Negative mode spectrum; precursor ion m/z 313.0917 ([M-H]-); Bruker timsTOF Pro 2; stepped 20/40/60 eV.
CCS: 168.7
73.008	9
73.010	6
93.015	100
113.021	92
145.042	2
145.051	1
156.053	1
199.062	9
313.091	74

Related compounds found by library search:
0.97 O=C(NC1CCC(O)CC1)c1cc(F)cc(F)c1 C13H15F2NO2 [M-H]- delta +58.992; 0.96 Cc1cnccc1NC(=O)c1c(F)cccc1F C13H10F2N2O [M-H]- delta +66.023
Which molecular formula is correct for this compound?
C16H12F2N4O
What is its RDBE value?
12
Proposed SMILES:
Cn1cnnc1-c1ccccc1NC(=O)c1cc(F)ccc1F
